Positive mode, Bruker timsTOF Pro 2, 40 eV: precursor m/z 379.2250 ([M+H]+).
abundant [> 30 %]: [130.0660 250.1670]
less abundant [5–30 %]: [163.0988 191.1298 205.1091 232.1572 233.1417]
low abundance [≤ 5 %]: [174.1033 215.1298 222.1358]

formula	C21H26N6O
smiles	C1C(NCc2cccc3cc[nH]c23)CCN1c1nc(C(=O)NC)nc(C)c1C
name	4-[(3R)-3-{[(1H-indol-7-yl)methyl]amino}pyrrolidin-1-yl]-N,5,6-trimethylpyrimidine-2-carboxamide
